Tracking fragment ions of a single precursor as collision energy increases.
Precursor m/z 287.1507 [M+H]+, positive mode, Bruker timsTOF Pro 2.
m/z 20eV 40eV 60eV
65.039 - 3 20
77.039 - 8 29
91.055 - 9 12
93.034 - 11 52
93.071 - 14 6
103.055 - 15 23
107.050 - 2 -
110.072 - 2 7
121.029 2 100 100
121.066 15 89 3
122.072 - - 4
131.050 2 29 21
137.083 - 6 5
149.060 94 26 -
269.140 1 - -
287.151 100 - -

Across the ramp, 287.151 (C15H19N4O2+) is the base peak at the low end and 121.029 (C7H5O2+) at the high end.
- Fragment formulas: 149.060 C9H9O2+, 131.050 C9H7O+, 121.066 C8H9O+, 121.029 C7H5O2+, 103.055 C8H7+, 93.071 C7H9+, 93.034 C6H5O+, 91.055 C7H7+
- Neutral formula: C15H18N4O2
- Proposed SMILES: CCOc1ccccc1C(=O)NCc1nnc2n1CCC2
